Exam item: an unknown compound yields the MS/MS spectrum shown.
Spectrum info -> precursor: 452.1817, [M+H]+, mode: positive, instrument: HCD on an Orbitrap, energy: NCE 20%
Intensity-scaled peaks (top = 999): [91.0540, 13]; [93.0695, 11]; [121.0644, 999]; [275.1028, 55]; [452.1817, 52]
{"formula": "C24H25N3O6", "smiles": "CCOC(=O)c1nn(-c2ccc(C)cc2)c(=O)cc1OCC(=O)NCc1ccccc1OC"}
